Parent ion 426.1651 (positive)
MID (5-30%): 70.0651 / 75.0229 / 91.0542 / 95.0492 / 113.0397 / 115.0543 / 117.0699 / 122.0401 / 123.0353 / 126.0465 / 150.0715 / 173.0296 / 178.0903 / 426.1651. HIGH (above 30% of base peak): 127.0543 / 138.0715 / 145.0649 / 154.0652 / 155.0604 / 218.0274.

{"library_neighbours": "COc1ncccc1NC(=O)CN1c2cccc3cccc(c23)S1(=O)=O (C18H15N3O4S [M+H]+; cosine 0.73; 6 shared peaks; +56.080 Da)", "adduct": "[M+H]+", "neutral_mass": "425.1573", "formula": "C23H24FN3O2S", "precursor_ion": "C23H25FN3O2S+", "fragments": "218.0274 C11H8NO2S+, 154.0652 C11H8N+, 127.0543 C10H7+", "class": "Naphthalenes / Naphthalene sulfonic acids and derivatives", "smiles": "O=S1(=O)c2cccc3cccc(c23)N1CCCN1CCN(c2ccc(F)cc2)CC1", "name": "Fananserin", "instrument": "Orbitrap ID-X, MSn scans merged into one pseudo-MS2", "collision_energy": "NCE 20/40/60 merged"}
